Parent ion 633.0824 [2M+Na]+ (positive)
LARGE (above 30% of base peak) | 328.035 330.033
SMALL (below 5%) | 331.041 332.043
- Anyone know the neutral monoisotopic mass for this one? 305.0455
- what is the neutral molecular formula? C15H12ClNO4
- Instrument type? Bruker timsTOF Pro 2
- Collision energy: 20/40/60 eV combined
- CCS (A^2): 241.6
